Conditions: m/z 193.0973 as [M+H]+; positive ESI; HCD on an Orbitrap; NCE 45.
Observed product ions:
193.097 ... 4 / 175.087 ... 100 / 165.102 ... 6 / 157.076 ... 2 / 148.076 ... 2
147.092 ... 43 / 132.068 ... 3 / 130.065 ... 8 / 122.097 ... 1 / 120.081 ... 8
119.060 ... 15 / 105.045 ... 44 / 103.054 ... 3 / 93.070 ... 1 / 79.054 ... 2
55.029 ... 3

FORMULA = C10H12N2O2
NAME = 2-amino-5,6,7,8-tetrahydroquinoline-3-carboxylic acid
SMILES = Nc1nc2c(cc1C(=O)O)CCCC2
